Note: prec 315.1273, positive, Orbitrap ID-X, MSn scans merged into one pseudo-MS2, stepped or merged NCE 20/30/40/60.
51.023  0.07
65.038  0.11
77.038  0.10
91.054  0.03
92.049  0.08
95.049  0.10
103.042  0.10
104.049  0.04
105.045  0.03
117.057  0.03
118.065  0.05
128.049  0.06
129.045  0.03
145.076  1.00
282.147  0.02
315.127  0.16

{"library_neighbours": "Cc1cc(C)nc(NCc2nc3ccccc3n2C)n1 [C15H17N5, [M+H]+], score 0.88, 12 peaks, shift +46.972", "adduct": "[M+H]+", "neutral_mass": "314.1201", "formula": "C16H18N4OS", "precursor_ion": "C16H19N4OS+", "fragments": "145.076 C9H9N2+, 128.049 C9H6N+, 77.038 C6H5+", "smiles": "CCCc1cc(=O)nc(SCc2nc3ccccc3n2C)[nH]1"}
